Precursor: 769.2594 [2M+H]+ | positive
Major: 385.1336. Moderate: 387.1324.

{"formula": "C19H20N4O3S", "rdbe": "12", "instrument": "Bruker timsTOF Pro 2", "collision_energy": "20 eV", "ccs": "259.0"}
